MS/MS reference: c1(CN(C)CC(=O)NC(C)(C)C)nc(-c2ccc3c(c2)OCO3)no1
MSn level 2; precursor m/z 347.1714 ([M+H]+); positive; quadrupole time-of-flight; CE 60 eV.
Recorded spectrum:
|| No. || Product m/z || Relative || label ||
|| 1 || 65.0388 || 6 || C5H5+ ||
|| 2 || 72.0450 || 20 || C3H6NO+ ||
|| 3 || 73.0767 || 5 || C3H9N2+ ||
|| 4 || 74.0609 || 5 || C3H8NO+ ||
|| 5 || 86.0967 || 5 || C5H12N+ ||
|| 6 || 101.0720 || 79 || C4H9N2O+ ||
|| 7 || 121.0293 || 53 || C7H5O2+ ||
|| 8 || 146.0239 || 17 ||  ||
|| 9 || 147.0323 || 54 ||  ||
|| 10 || 161.0351 || 2 || C8H5N2O2+ ||
|| 11 || 175.0511 || 100 || C9H7N2O2+ ||
Collision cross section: 185.9
